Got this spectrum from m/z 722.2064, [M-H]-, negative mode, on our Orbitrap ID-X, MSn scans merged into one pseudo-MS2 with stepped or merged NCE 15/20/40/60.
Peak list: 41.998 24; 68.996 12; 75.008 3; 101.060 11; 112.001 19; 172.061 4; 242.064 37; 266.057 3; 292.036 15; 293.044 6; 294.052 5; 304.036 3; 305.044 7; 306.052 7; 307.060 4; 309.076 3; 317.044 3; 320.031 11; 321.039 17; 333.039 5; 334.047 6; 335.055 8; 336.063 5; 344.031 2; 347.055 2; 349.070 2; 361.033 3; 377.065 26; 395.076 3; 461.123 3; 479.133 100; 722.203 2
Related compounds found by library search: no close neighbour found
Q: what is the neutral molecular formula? C34H36F3NO13
Looking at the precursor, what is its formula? C34H35F3NO13-
Major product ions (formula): 112.001 C2HF3NO-, 68.996 CF3-, 41.998 CNO-
Assigned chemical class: Phenylpropanoids and polyketides / Anthracyclines
Propose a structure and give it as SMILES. Oc1c2c(c(O)c3c1C(OC1CC(NC(=O)C(F)(F)F)C(O)C(C)O1)CC(O)(C(=O)COC(=O)CCCC)C3)C(=O)c1cccc(OC)c1C2=O
Known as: Valrubicin
